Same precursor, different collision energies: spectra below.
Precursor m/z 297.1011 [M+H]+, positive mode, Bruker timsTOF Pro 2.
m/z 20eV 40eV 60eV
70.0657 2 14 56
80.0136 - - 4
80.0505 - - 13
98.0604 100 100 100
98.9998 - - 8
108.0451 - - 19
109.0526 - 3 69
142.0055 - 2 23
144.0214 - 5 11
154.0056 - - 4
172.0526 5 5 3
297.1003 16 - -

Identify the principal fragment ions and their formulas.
144.0214 C6H7ClNO+, 142.0055 C6H5ClNO+, 108.0451 C6H6NO+, 98.0604 C5H8NO+, 80.0505 C5H6N+, 70.0657 C4H8N+
Which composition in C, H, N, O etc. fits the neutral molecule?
C14H17ClN2O3
2D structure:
CCOc1ccc(NC(=O)C2CCCC(=O)N2)cc1Cl
